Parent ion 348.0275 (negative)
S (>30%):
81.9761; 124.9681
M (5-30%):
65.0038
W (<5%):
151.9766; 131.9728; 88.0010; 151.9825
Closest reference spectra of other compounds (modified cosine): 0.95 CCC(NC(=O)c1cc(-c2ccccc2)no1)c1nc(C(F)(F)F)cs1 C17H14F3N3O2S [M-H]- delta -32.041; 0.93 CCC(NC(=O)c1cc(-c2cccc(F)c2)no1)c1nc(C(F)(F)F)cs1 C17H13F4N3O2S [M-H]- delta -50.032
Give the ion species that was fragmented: [M-H]-
What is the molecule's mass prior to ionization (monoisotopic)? 349.0344
Formula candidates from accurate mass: C12H10F3N3O4S (+1.0 ppm), C10H12F4NO6P (+2.7 ppm), C14H11N3O6S (-6.0 ppm), C13H11F3NO5P (+6.0 ppm), C22H7NO4 (-7.8 ppm); 119 CHNOPSFCl formulas within 10 ppm
Predicted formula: C12H10F3N3O4S
Fragmentation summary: 131.9728 C4F2NS-; 81.9761 C3NS-; 65.0038 C4HO-
What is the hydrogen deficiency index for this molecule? 8
Key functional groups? amide, nitro, furan, thiazole, trifluoromethyl
Report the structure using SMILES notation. CCC(NC(=O)c1ccc([N+](=O)[O-])o1)c1nc(C(F)(F)F)cs1
Chemical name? 5-nitro-N-{1-[4-(trifluoromethyl)-1,3-thiazol-2-yl]propyl}furan-2-carboxamide
Which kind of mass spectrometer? Bruker timsTOF Pro 2
Which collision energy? 60 eV
CCS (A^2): 173.4
